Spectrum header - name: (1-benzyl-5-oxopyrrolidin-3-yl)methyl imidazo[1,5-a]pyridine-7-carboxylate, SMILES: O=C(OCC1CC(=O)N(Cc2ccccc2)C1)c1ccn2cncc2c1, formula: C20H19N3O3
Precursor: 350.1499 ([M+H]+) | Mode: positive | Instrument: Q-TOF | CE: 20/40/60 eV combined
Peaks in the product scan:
80.0494[5]
91.0545[42]
108.0449[10]
117.0445[3]
118.0290[3]
136.0398[70]
145.0399[16]
163.0505[55]
226.0863[6]
323.1377[3]
350.1504[100]
CCS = 178.2
